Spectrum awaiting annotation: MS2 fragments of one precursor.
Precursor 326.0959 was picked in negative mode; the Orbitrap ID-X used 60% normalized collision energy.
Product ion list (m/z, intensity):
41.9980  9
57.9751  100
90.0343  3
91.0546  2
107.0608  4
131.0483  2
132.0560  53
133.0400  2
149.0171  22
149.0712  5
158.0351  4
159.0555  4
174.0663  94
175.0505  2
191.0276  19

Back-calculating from [M-H]-, 326.0959 + 1.0073 yields a neutral mass of 327.1032 Da.
Against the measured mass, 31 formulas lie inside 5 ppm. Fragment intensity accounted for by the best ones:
C10H14FN9OS +1.7 ppm, 99%
C17H17N3O2S -3.0 ppm, 100%
C8H19FN7O2PS -3.3 ppm, 99%
Candidate C17H17N3O2S preferred (-3.0 ppm, RDBE 11); candidates such as C10H14FN9OS achieve the same coverage only with more heteroatom kinds.
The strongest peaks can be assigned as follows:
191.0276 C9H7N2OS-, loss of C8H9NO
149.0712 C8H9N2O-, loss of C9H7NOS
149.0171 C7H5N2S-, loss of C10H11NO2
107.0608 C6H7N2-, loss of C11H9NO2S
90.0343 C6H4N-, loss of C11H12N2O2S
57.9751 CNS-, loss of C16H16N2O2
41.9980 CNO-, loss of C16H16N2OS; cyanate
Fragmentation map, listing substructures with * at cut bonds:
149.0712 *Nc1cccc(NC(C)=O)c1
107.0608 *Nc1cccc(N*)c1
Identification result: N-[3-({[(phenylacetyl)amino]carbothioyl}amino)phenyl]acetamide (C17H17N3O2S) with SMILES CC(=O)Nc1cccc(NC(=S)NC(=O)Cc2ccccc2)c1.
